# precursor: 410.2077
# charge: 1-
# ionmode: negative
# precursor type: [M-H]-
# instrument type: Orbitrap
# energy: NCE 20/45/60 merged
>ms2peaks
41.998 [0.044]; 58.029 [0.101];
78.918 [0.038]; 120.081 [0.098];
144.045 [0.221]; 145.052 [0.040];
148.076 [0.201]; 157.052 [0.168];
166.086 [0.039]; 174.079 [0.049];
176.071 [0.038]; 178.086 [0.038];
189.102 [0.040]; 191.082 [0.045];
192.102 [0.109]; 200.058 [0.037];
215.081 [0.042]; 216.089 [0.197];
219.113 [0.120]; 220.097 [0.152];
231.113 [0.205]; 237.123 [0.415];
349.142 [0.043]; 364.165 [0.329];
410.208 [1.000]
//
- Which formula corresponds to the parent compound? C23H29N3O4
- Propose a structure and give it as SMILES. CCOC(=O)c1c(C)[nH]c(CCC(=O)NCCc2c[nH]c3ccc(OC)cc23)c1C
- Assigned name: ETHYL 5-(2-{[2-(5-METHOXY-1H-INDOL-3-YL)ETHYL]CARBAMOYL}ETHYL)-2,4-DIMETHYL-1H-PYRROLE-3-CARBOXYLATE
